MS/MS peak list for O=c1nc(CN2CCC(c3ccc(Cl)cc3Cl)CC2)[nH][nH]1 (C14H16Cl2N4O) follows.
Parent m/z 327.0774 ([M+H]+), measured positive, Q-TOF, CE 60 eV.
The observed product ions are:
m/z 70.0659, intensità 6
m/z 95.0614, intensità 36
m/z 98.0364, intensità 10
m/z 109.0767, intensità 9
m/z 127.0554, intensità 18
m/z 128.0621, intensità 33
m/z 129.0705, intensità 100
m/z 135.0007, intensità 4
m/z 136.0084, intensità 21
m/z 149.0156, intensità 4
m/z 150.0240, intensità 4
m/z 158.9769, intensità 67
m/z 163.0322, intensità 21
m/z 164.0393, intensità 53
m/z 170.9762, intensità 49
m/z 199.0075, intensità 8
Collision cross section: 179.3
